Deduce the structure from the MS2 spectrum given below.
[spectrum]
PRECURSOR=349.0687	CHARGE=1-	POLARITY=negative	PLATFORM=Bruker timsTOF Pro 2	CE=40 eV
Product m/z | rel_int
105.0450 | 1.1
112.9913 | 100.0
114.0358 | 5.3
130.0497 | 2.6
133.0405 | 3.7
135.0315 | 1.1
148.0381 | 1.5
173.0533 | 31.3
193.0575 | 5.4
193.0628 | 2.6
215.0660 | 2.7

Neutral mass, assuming [M-H]-: 349.0687 + 1.0073 = 350.0760 Da.
Taking C13H14ClF3N4O2 from the 124 candidates at 10 ppm (+0.7 ppm error, RDBE 7).
What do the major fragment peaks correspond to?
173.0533 C7H7F2N2O-, loss of C6H6ClFN2O
133.0405 C7H5N2O-, loss of C6H8ClF3N2O
114.0358 C5H5FNO-, loss of C8H8ClF2N3O
112.9913 C4H2ClN2-, loss of C9H11F3N2O2
Identified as C1C(NC(=O)c2ncncc2Cl)CCC(C(F)(F)F)N1C(C)=O (molecular formula C13H14ClF3N4O2).
